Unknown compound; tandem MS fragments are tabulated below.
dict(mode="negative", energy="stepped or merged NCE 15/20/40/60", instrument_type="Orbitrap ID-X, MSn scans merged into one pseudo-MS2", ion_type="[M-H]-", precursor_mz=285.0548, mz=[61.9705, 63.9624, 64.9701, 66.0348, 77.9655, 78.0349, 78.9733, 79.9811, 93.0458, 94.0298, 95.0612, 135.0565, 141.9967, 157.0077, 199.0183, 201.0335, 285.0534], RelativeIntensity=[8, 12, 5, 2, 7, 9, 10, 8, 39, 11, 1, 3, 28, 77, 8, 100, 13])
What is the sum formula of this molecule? C11H14N2O5S. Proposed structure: O=C(O)CC1CN(S(=O)(=O)c2cccnc2)CCO1.
